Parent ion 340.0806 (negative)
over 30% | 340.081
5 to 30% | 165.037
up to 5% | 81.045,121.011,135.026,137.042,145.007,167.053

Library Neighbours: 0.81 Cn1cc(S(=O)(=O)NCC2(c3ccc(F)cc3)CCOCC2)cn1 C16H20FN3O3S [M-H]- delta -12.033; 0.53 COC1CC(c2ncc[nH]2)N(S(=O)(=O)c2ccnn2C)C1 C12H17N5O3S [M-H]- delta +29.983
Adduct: [M-H]-
Candidate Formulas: C7H16F4N5O4P (+0.8 ppm), C10H20Cl2F3N3O2 (-1.7 ppm), C13H24ClNO3S2 (-2.2 ppm), C14H19N3O3S2 (+3.2 ppm), C13H22Cl2FN3S (-4.9 ppm); 41 CHNOPSFCl formulas within 5 ppm
Formula: C14H19N3O3S2
Smiles: Cn1cc(S(=O)(=O)NCC2(c3cccs3)CCOCC2)cn1
Instrument: Orbitrap ID-X
Collision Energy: NCE 20/45/60 merged
